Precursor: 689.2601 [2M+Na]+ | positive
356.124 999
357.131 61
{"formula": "C16H20ClN5O", "groups": "amide; tertiary amine; benzene ring; aryl chloride", "smiles": "CCn1cc(C(=O)NCCN2CCc3c(Cl)cccc3C2)nn1", "instrument": "Bruker timsTOF Pro 2", "collision_energy": "20/40/60 eV combined", "ccs": "259.3"}
